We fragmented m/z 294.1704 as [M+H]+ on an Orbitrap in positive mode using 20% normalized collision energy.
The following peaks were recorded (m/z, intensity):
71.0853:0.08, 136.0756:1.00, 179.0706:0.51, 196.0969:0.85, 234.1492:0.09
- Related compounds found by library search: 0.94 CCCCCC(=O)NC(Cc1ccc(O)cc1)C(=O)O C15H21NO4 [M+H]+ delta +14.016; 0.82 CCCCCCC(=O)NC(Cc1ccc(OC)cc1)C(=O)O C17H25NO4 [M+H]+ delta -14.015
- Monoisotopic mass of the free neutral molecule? 293.1627
- Chemical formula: C16H23NO4
- What's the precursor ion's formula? C16H24NO4+
- Interpreted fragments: 196.0969 C10H14NO3+, 179.0706 C10H11O3+, 136.0756 C8H10NO+
- Propose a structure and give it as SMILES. CCCCCC(=O)NC(Cc1ccc(O)cc1)C(=O)OC
- Name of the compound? Defensamide
